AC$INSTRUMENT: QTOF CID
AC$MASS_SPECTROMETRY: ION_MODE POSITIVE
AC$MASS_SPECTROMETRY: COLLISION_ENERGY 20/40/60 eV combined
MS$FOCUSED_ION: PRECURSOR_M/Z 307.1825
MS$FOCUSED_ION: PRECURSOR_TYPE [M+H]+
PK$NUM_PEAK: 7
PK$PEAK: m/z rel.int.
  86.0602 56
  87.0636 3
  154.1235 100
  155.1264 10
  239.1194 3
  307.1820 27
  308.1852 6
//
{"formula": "C17H23FN2O2", "smiles": "Cc1ccc(NC(=O)C2COCCN2C2CCCC2)cc1F"}
